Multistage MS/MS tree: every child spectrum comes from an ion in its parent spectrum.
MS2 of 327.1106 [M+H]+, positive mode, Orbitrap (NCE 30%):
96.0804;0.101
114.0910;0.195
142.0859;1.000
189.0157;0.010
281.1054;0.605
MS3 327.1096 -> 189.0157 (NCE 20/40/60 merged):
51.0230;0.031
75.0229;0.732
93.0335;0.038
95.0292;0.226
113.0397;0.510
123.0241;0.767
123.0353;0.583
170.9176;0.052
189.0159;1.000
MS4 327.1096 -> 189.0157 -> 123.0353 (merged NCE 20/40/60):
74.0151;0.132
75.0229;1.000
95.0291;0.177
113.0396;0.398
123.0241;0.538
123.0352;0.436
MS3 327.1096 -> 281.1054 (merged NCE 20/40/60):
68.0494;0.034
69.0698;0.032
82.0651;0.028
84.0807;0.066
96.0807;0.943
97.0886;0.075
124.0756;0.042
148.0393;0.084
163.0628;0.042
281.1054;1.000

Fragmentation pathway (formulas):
C15H20ClN2O4+ -(CH2O2)-> C14H18ClN2O2+
{"formula": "C15H19ClN2O4", "smiles": "COc1ccc(NC(=O)CN2CCCC2(C)C(=O)O)cc1Cl"}
